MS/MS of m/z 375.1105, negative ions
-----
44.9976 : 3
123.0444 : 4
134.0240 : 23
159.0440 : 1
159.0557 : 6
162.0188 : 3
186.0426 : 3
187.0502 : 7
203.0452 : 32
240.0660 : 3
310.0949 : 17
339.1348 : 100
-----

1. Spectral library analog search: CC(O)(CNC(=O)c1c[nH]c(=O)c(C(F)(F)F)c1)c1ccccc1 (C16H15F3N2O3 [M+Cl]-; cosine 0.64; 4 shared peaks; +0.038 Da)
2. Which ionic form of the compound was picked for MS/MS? [M+Cl]-
3. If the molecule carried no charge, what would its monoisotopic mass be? 340.1423
4. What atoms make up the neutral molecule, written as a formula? C19H20N2O4
5. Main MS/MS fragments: 339.1348 C19H19N2O4-; 310.0949 C17H14N2O4-; 203.0452 C10H7N2O3-
6. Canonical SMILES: CCOc1ccc(-c2n[nH]c(C)c2Oc2cccc(OC)c2)c(O)c1
7. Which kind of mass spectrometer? Orbitrap ID-X
8. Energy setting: merged NCE 15/20/60
